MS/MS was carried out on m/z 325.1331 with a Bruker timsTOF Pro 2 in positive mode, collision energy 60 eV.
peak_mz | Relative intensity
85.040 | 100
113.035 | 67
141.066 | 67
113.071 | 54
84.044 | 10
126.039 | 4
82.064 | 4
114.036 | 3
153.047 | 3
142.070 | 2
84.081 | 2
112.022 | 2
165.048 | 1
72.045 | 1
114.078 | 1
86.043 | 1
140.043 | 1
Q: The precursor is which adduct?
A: [M+H]+
Q: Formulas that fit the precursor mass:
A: C14H20N4O3S (+0.7 ppm), C14H25FO3S2 (+9.0 ppm), C8H20ClF3N6O2 (-9.3 ppm); 50 CHNOPSFCl formulas within 10 ppm
Q: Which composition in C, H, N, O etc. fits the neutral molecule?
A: C14H20N4O3S
Q: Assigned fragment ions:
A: 153.047 C7H9N2S+; 141.066 C6H9N2O2+; 126.039 C6H8NS+; 113.071 C5H9N2O+; 113.035 C4H5N2O2+; 85.040 C3H5N2O+; 84.044 C4H6NO+; 82.064 C5H8N+
Q: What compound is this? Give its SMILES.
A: Cc1csc(C2CN(CCCN3C(=O)CNC3=O)CCO2)n1
